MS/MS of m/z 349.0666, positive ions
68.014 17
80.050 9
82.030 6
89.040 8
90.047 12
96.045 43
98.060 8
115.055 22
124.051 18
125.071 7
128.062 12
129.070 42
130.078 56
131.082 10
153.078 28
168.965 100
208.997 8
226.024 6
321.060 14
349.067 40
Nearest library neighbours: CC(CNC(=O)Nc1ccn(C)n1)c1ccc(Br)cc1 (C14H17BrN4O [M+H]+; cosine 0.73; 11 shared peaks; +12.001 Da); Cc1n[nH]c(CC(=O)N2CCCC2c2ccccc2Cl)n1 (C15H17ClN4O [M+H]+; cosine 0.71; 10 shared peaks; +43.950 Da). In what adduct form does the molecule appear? [M+H]+. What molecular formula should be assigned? C15H17BrN4O. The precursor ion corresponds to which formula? C15H18BrN4O+. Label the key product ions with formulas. 168.965 C7H6Br+; 153.078 C6H9N4O+; 130.078 C10H10+; 129.070 C10H9+; 96.045 C5H6NO+. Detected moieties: amide, benzene ring, aryl bromide. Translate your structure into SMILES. CCn1cc(C(=O)N2CC(Cc3ccccc3Br)C2)nn1. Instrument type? Bruker timsTOF Pro 2. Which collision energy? stepped 20/40/60 eV. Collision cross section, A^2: 255.5.
